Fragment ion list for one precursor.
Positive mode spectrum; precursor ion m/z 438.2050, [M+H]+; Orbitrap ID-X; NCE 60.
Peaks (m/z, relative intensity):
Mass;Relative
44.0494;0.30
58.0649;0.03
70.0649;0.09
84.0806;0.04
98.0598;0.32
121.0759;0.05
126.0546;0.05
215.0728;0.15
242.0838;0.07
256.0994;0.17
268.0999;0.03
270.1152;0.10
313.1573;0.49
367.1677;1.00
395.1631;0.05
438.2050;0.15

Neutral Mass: 437.1976
Fragments: 367.1677 C19H20FN6O+, 313.1573 C16H18FN6+, 256.0994 C13H11FN5+, 98.0598 C5H8NO+, 44.0494 C2H6N+
Formula: C22H24FN7O2
Rdbe: 14
Groups: amide; lactam; aniline nitrogen; benzene ring; aryl fluoride
Smiles: CN1CC(C(=O)N2CCCN(c3ccc4nnc(-c5cccc(F)c5)n4n3)CC2)CC1=O
